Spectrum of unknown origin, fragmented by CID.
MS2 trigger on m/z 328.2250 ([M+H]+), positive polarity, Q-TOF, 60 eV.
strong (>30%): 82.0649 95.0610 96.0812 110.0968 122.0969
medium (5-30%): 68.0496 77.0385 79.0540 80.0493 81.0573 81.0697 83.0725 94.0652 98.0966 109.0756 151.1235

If [M+H]+ is correct, the neutral compound is 328.2250 - 1.0073 = 327.2177 Da.
18 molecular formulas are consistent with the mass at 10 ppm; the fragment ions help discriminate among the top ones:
C14H26FN7O -1.7 ppm, 100%
C17H25N7 +1.8 ppm, 100%
C16H30ClN5 -3.8 ppm, 100%
C16H29N3O4 +5.9 ppm, 100%
C14H29N7S -8.5 ppm, 100%
Rather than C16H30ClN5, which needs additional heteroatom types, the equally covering C17H25N7 is selected (+1.8 ppm, RDBE 9).
Interpreting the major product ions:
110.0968 C7H12N+, loss of C10H14N6
96.0812 C6H10N+, loss of C11H16N6
95.0610 C5H7N2+, loss of C12H19N5
94.0652 C6H8N+, loss of C11H18N6
82.0649 C5H8N+, loss of C12H18N6
80.0493 C5H6N+, loss of C12H20N6
68.0496 C4H6N+, loss of C13H20N6
Solution: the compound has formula C17H25N7 and SMILES c1cn(CC2CCCCN2Cc2nnc(C3CC3)n2C2CC2)nn1.
